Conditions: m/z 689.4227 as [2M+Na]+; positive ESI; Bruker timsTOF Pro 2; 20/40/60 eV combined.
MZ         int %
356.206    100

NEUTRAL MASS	333.2165
FORMULA	C17H27N5O2
PRECURSOR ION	C34H54N10NaO4+
FRAGMENTS	356.206 C17H27N5NaO2+
